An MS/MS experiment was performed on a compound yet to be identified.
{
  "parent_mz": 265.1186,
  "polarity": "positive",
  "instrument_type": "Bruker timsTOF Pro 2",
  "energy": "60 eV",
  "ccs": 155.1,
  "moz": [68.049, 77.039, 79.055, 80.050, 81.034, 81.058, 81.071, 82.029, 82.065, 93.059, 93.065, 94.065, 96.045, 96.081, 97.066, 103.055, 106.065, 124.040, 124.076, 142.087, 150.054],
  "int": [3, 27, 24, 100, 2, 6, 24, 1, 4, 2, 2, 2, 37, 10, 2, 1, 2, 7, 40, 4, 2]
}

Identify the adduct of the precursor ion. [M+H]+
Monoisotopic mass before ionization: 264.1110
Write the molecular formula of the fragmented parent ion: C13H17N2O4+
What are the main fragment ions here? 124.076 C7H10NO+; 96.045 C5H6NO+; 80.050 C5H6N+
Q: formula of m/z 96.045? C5H6NO+
What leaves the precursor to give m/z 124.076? C6H7NO3
Molecular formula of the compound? C13H16N2O4
Rings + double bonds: 7
Q: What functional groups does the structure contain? carboxylic acid, amide, pyrrolidine
Structure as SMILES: Cc1cc(CC(=O)N2C3CCC2C(C(=O)O)C3)no1
